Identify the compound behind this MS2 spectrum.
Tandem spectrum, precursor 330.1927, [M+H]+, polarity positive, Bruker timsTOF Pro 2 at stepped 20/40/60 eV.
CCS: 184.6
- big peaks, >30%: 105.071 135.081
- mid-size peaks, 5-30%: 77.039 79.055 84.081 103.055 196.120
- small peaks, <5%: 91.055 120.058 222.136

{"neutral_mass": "329.1852", "precursor_ion": "C17H24N5O2+", "fragments": "196.120 C8H14N5O+, 135.081 C9H11O+, 105.071 C8H9+, 103.055 C8H7+, 84.081 C5H10N+, 79.055 C6H7+, 77.039 C6H5+", "diagnostic_ions": "84.081 = tetrahydropyridinium (piperidine type), 77.039 = phenyl", "formula": "C17H23N5O2", "rdbe": "9", "groups": "amide, methoxy, secondary amine, benzene ring, piperidine", "smiles": "COc1ccccc1C(C)NC(=O)c1cn(C2CCNCC2)nn1", "name": "N-[1-(2-methoxyphenyl)ethyl]-1-(piperidin-4-yl)-1H-1,2,3-triazole-4-carboxamide"}
